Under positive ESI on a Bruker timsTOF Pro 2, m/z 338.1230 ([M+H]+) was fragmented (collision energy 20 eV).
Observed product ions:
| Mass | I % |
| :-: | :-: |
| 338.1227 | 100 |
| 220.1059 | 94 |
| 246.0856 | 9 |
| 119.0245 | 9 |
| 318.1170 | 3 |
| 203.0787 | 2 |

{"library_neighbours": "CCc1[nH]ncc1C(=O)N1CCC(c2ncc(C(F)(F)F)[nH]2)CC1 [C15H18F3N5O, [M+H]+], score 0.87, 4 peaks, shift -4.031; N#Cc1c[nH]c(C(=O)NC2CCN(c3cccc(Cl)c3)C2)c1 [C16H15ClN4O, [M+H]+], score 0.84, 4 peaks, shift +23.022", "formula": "C15H14F3N5O", "fragments": "318.1170 C15H14F2N5O+; 246.0856 C10H11F3N3O+; 220.1059 C9H13F3N3+; 119.0245 C6H3N2O+", "neutral_losses": "FH (hydrogen fluoride) to 318.1170", "groups": "amide, nitrile, piperidine, imidazole, trifluoromethyl", "smiles": "N#Cc1cc(C(=O)N2CCCC(c3ncc(C(F)(F)F)[nH]3)C2)c[nH]1"}
